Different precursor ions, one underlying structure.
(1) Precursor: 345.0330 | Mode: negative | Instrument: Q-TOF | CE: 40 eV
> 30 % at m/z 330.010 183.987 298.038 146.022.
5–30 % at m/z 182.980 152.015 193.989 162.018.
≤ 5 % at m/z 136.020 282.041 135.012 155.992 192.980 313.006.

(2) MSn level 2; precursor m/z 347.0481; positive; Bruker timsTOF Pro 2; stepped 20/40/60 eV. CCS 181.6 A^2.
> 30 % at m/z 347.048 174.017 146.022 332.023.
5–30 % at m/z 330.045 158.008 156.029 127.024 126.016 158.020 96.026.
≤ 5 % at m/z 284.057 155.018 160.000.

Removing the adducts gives 346.0403 from 345.0330 as [M-H]-; 346.0408 from 347.0481 as [M+H]+.
FORMULA	C14H10F4N2O2S
FRAGMENTS	from the [M-H]- precursor, 330.010 C13H6F4N2O2S-, 183.987 C7H3FNO2S-, 182.980 C7H2FNO2S-, 146.022 C6H3F3N-, 136.020 C7H3FNO-
SMILES	CS(=O)c1ccc(NC(=O)c2ccc(C(F)(F)F)nc2)cc1F
NAME	N-(3-fluoro-4-methanesulfinylphenyl)-6-(trifluoromethyl)pyridine-3-carboxamide
